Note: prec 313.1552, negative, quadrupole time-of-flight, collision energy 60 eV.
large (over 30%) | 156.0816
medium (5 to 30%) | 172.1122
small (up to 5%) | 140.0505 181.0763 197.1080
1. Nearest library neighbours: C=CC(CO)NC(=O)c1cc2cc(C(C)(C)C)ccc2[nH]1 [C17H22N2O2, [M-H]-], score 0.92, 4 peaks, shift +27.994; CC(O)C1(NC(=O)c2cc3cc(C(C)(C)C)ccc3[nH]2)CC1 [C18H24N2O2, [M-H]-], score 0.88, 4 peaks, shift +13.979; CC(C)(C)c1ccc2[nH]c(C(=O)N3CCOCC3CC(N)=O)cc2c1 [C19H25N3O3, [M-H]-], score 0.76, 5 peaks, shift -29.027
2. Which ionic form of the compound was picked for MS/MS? [M-H]-
3. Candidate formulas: C18H22N2O3 (-1.8 ppm), C11H27FN4OS2 (+4.6 ppm), C13H25F3N2OS (-4.8 ppm), C14H18N8O (+6.7 ppm), C14H26N4S2 (+8.2 ppm); 35 CHNOPSFCl formulas within 10 ppm
4. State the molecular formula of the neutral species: C18H22N2O3
5. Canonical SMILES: CC(C)(C)c1ccc2cc(C(=O)N3CCC(C(=O)O)C3)[nH]c2c1
